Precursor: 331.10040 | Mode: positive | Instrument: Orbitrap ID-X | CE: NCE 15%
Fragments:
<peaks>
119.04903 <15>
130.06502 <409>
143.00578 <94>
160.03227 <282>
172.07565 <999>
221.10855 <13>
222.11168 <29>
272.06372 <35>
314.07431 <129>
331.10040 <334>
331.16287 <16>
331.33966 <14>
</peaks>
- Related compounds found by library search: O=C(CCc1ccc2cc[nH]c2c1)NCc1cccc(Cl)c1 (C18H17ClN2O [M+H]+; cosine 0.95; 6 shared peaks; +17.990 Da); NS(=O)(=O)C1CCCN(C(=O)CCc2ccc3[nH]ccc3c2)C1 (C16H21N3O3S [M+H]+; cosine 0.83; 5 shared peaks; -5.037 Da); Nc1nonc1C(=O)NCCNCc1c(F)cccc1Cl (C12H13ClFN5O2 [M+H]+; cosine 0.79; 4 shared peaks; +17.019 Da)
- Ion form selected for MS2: [M+H]+
- neutral_monoisotopic_mass: 330.0935
- Formula: C18H16ClFN2O
- Precursor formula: C18H17ClFN2O+
- Formula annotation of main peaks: 314.07431 C18H14ClFNO+, 172.07565 C11H10NO+, 160.03227 C7H8ClFN+, 143.00578 C7H5ClF+, 130.06502 C9H8N+
- Compound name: N-[(3-CHLORO-4-FLUOROPHENYL)METHYL]-3-(1H-INDOL-5-YL)PROPANAMIDE
- Inferred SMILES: c1c(CCC(=O)NCc2ccc(F)c(Cl)c2)ccc2[nH]ccc12
